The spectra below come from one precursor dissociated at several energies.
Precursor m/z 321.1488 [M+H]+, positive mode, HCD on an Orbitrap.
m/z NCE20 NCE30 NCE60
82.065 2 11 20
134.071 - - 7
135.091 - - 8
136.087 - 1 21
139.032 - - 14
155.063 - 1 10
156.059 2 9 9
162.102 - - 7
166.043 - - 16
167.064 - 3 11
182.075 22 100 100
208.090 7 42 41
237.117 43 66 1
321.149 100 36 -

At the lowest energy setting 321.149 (C14H21N6OS+) is the base peak; at the highest, 182.075 (C8H12N3S+) is.
Annotated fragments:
237.117 C11H17N4S+; 208.090 C10H14N3S+; 182.075 C8H12N3S+; 167.064 C8H11N2S+; 166.043 C7H8N3S+; 139.032 C6H7N2S+; 136.087 C7H10N3+; 82.065 C5H8N+
Determine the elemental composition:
C14H20N6OS
Putative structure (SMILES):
n1oc(C)nc1CN1CCN(c2nc(SC)ncc2C)CC1
